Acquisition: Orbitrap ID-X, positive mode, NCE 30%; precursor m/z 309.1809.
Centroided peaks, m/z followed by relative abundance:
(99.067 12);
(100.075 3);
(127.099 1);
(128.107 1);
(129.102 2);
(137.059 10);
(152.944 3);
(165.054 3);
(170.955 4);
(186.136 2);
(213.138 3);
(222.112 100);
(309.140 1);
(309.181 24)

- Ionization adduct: [M+H]+
- formula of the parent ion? C16H25N2O4+
- m/z 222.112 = C12H16NO3+
- What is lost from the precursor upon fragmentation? C4H9NO (morpholine) to 222.112
- Composition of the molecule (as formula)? C16H24N2O4
- functional_groups: amide; methoxy; tertiary amine; benzene ring; morpholine
- Canonical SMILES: c1cc(OCC(=O)NCCCN2CCOCC2)ccc1OC
